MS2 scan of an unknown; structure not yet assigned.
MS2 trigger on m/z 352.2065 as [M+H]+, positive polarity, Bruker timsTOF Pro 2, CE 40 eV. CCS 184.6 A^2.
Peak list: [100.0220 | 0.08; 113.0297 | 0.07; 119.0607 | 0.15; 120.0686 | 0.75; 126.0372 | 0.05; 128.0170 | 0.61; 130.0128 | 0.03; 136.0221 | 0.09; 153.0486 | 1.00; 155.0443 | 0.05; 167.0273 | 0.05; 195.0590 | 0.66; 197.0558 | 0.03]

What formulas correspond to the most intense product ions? 195.0590 C9H11N2OS+, 153.0486 C7H9N2S+, 136.0221 C7H6NS+. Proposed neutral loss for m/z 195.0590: C9H19NO. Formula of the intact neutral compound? C18H29N3O2S. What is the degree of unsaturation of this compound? 6. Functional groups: amide; alcohol; tertiary amine; thiazole. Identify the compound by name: N-(4-{[cyclohexyl(2-hydroxypropyl)amino]methyl}-1,3-thiazol-2-yl)-N-cyclopropylacetamide. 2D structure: CC(=O)N(c1nc(CN(CC(C)O)C2CCCCC2)cs1)C1CC1.
